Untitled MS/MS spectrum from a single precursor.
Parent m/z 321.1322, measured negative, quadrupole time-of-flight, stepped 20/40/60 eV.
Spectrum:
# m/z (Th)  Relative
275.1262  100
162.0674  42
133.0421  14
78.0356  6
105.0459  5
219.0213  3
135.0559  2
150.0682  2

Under [M+HCOO]-, neutral M equals 321.1322 - 44.9982 = 276.1340 Da.
A 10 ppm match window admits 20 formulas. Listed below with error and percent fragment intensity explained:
C12H16N6O2 +1.9 ppm, 99%
C16H20O4 -7.8 ppm, 83%
C20H17F +9.3 ppm, 83%
C13H25O2PS +9.8 ppm, 94%
Result: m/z 78.0356 explained (C5H4N-, C12H16N6O2); not explained (C13H25O2PS).
Since C12H16N6O2 explains more fragment intensity than any rival, it was chosen (+1.9 ppm, RDBE 8).
Top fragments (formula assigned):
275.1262 C12H15N6O2-, loss of formic acid from the adduct (CH2O2)
162.0674 C8H8N3O-, loss of C5H9N3O3
133.0421 C7H5N2O-, loss of C6H12N4O3
105.0459 C6H5N2-, loss of C7H12N4O4
78.0356 C5H4N-, loss of C8H13N5O4
Portions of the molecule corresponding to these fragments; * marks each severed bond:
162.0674 *CNC(=O)NCc1ccncc1
133.0421 *C(=O)NCc1ccncc1
105.0459 *NCc1ccncc1
78.0356 *c1ccncc1
Confirmed: CN(C)c1noc(CNC(=O)NCc2ccncc2)n1 (C12H16N6O2).
Heads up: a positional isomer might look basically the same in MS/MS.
